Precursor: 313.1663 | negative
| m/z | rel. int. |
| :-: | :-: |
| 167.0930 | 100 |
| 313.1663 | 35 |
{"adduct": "[M-H]-", "formula": "C17H22N4O2", "fragments": "167.0930 C7H11N4O-", "groups": "amide; benzene ring", "smiles": "c1cc(CC(=O)NC2COCC2c2n[nH]c(C)n2)cc(C)c1C", "instrument": "Orbitrap ID-X", "collision_energy": "NCE 20%"}
